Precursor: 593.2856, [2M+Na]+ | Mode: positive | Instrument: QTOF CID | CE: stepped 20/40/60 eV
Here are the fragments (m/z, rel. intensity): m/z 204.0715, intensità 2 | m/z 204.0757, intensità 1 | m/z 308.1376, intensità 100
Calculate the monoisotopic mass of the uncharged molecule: 285.1477
Assigned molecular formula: C16H19N3O2
Record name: 3-(methoxymethyl)-1-methyl-4-(2-phenylazetidine-1-carbonyl)-1H-pyrazole
Putative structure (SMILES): c1(C2CCN2C(=O)c2cn(C)nc2COC)ccccc1
